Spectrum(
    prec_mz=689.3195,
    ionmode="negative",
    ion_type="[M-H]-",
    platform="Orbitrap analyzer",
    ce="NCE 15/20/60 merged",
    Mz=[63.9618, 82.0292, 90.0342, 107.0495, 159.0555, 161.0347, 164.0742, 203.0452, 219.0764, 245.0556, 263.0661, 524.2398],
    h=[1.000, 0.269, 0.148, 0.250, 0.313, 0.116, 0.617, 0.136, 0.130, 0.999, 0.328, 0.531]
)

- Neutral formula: C34H50N4O9S
- Which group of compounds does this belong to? Phenylpropanoids and polyketides > Macrolide lactams
- Structure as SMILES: N1CC=CC(C)=CC(O)CC(=O)Cc2nc(co2)C(=O)N2CCC(S(=O)(=O)CCN(CC)CC)C2C(=O)OC(C(C)C)C(C)C=CC1=O
- Which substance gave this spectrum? Dalfopristin
